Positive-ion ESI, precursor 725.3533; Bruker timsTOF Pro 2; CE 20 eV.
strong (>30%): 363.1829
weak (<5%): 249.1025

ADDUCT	[2M+H]+
FORMULA	C21H22N4O2
RDBE	13
NAME	1-(2,5-dimethylphenyl)-N-[(1s,3s)-3-carbamoylcyclobutyl]-1H-1,3-benzodiazole-5-carboxamide
SMILES	C1(C(N)=O)CC(NC(=O)c2ccc3c(c2)ncn3-c2cc(C)ccc2C)C1
